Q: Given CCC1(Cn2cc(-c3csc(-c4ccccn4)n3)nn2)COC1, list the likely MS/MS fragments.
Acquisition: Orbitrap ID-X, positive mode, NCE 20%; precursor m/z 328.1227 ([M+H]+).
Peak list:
strong (>30%): 328.1221 [C16H18N5OS+]
medium (5-30%): 43.0179 [C2H3O+] 57.0335 [C3H5O+] 69.0698 [C5H9+] 99.0804 [C6H11O+] 175.0323 202.0197 202.0433 [C10H8N3S+] 216.0589 [C11H10N3S+] 243.0948 253.0786
weak (<5%): 270.1059
